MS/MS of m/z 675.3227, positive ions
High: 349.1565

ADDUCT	[2M+Na]+
NEUTRAL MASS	326.1664
FORMULA	C16H26N2O3S
PRECURSOR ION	C32H52N4NaO6S2+
INSTRUMENT	Bruker timsTOF Pro 2
COLLISION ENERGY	60 eV
CCS	247.5
